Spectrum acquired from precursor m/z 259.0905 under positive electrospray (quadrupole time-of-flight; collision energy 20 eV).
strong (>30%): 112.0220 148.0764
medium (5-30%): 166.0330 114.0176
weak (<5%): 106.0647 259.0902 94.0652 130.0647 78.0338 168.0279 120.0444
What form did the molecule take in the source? [M+H]+. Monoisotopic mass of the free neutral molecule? 258.0827. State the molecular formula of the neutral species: C14H14N2OS. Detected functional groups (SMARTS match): amide; thioether; benzene ring; pyridine. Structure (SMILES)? C(=O)(CCSc1ccccn1)Nc1ccccc1. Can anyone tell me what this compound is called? N-phenyl-3-(pyridin-2-ylsulfanyl)propanamide.
